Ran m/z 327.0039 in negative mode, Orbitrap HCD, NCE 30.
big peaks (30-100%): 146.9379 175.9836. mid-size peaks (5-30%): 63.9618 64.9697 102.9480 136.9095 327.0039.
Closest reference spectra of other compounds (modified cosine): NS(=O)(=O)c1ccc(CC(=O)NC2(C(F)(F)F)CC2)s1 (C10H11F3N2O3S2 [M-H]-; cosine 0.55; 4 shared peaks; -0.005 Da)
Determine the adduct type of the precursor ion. [M-H]-
Which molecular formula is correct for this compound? C11H12N4O2S3
Precursor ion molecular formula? C11H11N4O2S3-
Key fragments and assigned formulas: 64.9697 HO2S-, 63.9618 O2S-
Structural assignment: Cc1nn2c(S(=O)(=O)NCc3cccs3)c(C)nc2s1
What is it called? 2,6-DIMETHYL-N-[(THIOPHEN-2-YL)METHYL]IMIDAZO[2,1-B][1,3,4]THIADIAZOLE-5-SULFONAMIDE
